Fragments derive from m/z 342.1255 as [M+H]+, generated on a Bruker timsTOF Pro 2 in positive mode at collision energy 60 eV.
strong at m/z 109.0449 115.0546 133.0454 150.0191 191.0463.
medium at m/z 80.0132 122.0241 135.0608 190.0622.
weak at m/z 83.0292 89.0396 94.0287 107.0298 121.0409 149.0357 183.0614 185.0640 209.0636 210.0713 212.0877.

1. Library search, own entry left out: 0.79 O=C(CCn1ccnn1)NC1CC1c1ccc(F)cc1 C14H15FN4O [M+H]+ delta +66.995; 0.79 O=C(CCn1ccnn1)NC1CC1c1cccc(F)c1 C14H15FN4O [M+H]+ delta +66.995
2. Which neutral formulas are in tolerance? C9H18F2N7O3P (+1.6 ppm), C18H16FN3O3 (+1.9 ppm), C12H17FN7O2P (+4.9 ppm), C9H19F4N3O6 (-8.1 ppm); 65 CHNOPSFCl formulas within 10 ppm
3. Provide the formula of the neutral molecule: C18H16FN3O3
4. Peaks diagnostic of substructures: 109.0449 = fluorobenzyl
5. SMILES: Cc1oc2ncn(C)c(=O)c2c1C(=O)NC1CC1c1ccc(F)cc1
